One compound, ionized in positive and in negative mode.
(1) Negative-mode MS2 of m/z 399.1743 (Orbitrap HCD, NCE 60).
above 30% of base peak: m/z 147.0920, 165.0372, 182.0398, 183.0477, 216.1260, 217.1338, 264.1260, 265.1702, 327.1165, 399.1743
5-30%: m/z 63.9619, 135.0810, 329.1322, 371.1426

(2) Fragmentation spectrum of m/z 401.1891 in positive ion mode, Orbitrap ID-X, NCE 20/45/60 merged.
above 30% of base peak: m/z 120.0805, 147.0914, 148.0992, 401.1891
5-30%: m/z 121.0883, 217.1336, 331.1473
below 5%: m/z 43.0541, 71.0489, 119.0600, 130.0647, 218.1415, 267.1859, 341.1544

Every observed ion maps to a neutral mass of 400.1816 from 399.1743 as [M-H]-; 400.1818 from 401.1891 as [M+H]+.
Question: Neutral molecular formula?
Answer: C22H28N2O3S
Question: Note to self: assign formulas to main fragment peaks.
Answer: from the [M-H]- precursor, 327.1165 C18H19N2O2S-, 217.1338 C13H17N2O-, 216.1260 C13H16N2O-, 183.0477 C9H11O2S-, 147.0920 C9H11N2-
Question: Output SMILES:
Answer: Cc1cc(C)c(S(=O)(=O)Nc2ccc3c(c2)N(C(=O)C(C)C)CCC3)cc1C
